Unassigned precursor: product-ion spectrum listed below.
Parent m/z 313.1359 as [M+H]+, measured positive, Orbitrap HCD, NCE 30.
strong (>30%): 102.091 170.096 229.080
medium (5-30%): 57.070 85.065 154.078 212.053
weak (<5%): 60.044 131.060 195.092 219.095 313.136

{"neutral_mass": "312.1296", "formula": "C18H20N2OS", "groups": "amide, aniline nitrogen, benzene ring", "smiles": "CC(C)CC(=O)NC(=S)Nc1ccc2c3c(cccc13)CC2"}
